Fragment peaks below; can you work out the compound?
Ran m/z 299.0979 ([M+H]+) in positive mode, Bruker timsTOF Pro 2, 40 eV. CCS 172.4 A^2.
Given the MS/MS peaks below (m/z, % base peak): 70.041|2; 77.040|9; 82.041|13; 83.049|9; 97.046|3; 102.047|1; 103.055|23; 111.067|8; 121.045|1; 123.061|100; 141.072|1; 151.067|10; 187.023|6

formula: C12H15FN4O2S
smiles: Cc1cc(S(=O)(=O)N(C)Cc2nnc[nH]2)cc(C)c1F
